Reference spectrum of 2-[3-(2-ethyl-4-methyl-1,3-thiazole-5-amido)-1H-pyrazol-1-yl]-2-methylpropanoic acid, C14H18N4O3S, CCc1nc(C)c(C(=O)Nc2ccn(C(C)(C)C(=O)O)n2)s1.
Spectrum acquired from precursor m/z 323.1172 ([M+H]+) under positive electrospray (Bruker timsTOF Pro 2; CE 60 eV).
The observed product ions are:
219.071	57
154.033	146
150.067	102
136.009	26
128.054	559
126.038	419
113.030	999
110.036	606
100.022	45
82.041	95
73.012	94
70.996	101
Collision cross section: 169.7
